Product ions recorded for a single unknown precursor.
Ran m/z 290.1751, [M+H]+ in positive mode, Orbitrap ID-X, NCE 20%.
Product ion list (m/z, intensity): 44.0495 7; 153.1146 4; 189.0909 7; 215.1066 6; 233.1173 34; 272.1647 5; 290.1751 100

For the [M+H]+ case the neutral comes to 290.1751 - 1.0073 = 289.1678 Da.
Mass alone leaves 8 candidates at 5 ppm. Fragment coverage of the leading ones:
C17H23NO3 +0.1 ppm, 100%
C15H25F2NS +0.9 ppm, 66%
C7H21F2N7O3 +1.5 ppm, 100%
Result: C17H23NO3 (+0.1 ppm, RDBE 7). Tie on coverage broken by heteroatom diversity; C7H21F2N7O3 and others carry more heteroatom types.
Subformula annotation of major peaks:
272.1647 C17H22NO2+, loss of water (H2O)
233.1173 C14H17O3+, loss of C3H7N
215.1066 C14H15O2+, loss of C3H9NO
189.0909 C12H13O2+, loss of C5H11NO
153.1146 C9H15NO+, loss of C8H9O2
44.0495 C2H6N+, loss of C15H18O3
Substructures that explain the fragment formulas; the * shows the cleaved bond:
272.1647 *C1CCC23CCN(C)Cc4ccc(OC)c(c42)OC3C1
This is Lycoramine (C17H23NO3): COc1ccc2c3c1OC1CC(O)CCC31CCN(C)C2
Identify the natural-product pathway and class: Alkaloids; Tyrosine alkaloids
Characteristic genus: Lycoris
